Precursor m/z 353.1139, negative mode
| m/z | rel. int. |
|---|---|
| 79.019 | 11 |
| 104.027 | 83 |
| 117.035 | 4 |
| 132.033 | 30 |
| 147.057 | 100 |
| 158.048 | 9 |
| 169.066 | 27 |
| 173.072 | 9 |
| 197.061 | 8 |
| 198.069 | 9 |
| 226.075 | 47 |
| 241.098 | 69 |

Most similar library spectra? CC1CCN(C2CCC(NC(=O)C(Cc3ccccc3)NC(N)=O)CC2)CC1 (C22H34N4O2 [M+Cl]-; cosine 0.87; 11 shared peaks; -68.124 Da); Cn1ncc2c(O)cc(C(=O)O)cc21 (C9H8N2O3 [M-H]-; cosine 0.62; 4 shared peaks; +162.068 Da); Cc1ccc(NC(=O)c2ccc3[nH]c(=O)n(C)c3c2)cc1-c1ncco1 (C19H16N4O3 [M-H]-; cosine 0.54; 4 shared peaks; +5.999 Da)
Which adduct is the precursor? [M-H]-
Formula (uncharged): C19H18N2O5
Which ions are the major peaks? 241.098 C14H13N2O2-, 147.057 C8H7N2O-, 104.027 C7H4O-
Does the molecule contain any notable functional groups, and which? carboxylic acid, amide, methoxy, benzene ring, furan
Connectivity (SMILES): c1ccoc1C1CC(c2ccc(OC)cc2)=NN1C(=O)C1CC1C(=O)O
MS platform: Orbitrap ID-X, MSn scans merged into one pseudo-MS2
CE: merged NCE 15/20/40/60
